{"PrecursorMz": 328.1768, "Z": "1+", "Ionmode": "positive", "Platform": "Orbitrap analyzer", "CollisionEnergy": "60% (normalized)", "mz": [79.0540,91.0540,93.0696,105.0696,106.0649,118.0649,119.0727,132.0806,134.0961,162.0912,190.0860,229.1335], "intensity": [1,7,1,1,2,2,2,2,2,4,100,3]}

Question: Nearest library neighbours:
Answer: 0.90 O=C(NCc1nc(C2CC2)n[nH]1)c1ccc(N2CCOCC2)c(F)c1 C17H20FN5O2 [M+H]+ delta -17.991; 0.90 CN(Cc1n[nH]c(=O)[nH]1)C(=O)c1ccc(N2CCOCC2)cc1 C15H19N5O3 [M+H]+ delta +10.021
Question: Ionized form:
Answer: [M+H]+
Question: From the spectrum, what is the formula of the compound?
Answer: C17H21N5O2
Question: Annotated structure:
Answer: O=C(c1ccc(N2CCOCC2)cc1)N1CC(Cn2ccnn2)C1
